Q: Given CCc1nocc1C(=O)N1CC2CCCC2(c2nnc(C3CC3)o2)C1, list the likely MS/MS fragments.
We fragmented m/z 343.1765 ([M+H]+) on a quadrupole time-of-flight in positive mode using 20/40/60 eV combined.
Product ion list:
peakList = [
    (343.1768, 100, "C18H23N4O3+"),
    (246.1245, 11, "C13H16N3O2+"),
    (220.1453, 35, "C12H18N3O+"),
    (218.1298, 17, "C12H16N3O+"),
    (177.1031, 7, "C10H13N2O+"),
    (126.0558, 14, "C6H8NO2+"),
    (124.0397, 11, "C6H6NO2+"),
    (96.0084, 15, "C4H2NO2+")
]
Collision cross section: 181.9
